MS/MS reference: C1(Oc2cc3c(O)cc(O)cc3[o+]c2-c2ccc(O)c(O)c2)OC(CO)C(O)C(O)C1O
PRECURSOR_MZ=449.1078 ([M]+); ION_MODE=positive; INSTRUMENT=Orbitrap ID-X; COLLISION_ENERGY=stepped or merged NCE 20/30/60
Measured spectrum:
strong (>30%): 287.0553 [C15H11O6+]
medium (5-30%): 137.0234
weak (<5%): 213.0550
